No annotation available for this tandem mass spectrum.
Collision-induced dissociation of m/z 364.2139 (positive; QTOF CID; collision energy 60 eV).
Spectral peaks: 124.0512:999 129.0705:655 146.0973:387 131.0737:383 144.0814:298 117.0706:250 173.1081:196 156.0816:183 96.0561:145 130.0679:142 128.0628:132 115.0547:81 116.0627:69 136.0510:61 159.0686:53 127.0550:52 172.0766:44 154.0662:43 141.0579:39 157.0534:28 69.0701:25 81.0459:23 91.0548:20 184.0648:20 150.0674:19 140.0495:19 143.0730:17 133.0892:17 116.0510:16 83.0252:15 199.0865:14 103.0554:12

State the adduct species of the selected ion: [M+H]+
What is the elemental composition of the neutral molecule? C21H25N5O
Any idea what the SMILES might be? Cc1cc(NC(=O)N2CCc3c(CC#N)cccc3C2)nn1C(C)C1CC1
